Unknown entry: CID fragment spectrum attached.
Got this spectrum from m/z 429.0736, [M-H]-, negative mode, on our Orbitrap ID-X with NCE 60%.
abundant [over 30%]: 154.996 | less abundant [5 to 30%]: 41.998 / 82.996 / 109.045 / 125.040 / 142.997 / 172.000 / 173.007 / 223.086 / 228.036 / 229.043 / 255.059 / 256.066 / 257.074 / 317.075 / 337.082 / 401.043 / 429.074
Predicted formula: C21H19FN2O3S2
Predicted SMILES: Cc1cc(F)ccc1S(=O)(=O)Nc1ccc2c(c1)N(C(=O)c1cccs1)CCC2
Compound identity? 4-fluoro-2-methyl-N-[1-(thiophene-2-carbonyl)-1,2,3,4-tetrahydroquinolin-7-yl]benzene-1-sulfonamide
